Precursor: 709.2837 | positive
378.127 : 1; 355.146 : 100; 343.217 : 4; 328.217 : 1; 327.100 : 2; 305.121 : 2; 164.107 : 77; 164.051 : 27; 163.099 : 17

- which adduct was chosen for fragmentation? [2M+H]+
- Formula: C20H19FN2O3
- Assign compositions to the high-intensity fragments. 164.107 C10H14NO+; 164.051 C9H7FNO+
- Molecular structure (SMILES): COc1ccc2c(c1)CCCN2C(=O)C1CC(=O)Nc2cc(F)ccc21
- Which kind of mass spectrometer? Bruker timsTOF Pro 2
- CE: 40 eV
- Collision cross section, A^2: 259.4
